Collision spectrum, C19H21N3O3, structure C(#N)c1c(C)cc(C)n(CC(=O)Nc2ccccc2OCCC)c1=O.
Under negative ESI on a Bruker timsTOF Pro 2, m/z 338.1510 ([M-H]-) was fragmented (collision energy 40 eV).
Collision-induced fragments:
strong (>30%): 187.051
medium (5-30%): 159.055 187.055
weak (<5%): 117.045 118.066 119.038 132.045 160.042
CCS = 177.9
